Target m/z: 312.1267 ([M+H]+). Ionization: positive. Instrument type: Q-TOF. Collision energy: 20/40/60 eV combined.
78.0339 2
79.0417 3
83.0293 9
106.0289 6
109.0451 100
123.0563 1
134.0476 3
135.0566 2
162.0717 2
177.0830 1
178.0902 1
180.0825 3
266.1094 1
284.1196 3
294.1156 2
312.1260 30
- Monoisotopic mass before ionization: 311.1182
- Which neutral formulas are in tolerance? C16H14FN5O (+3.8 ppm), C13H24ClFNO2P (-7.4 ppm), C19H13N5 (+7.5 ppm); 36 CHNOPSFCl formulas within 10 ppm
- Deduce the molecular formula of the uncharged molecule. C16H14FN5O
- Precursor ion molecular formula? C16H15FN5O+
- Major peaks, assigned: 109.0451 C7H6F+; 106.0289 C6H4NO+
- Informative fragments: 109.0451 = fluorobenzyl
- What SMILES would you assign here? c1(C(=O)Nc2nnn(Cc3ccccc3F)c2C)cccnc1
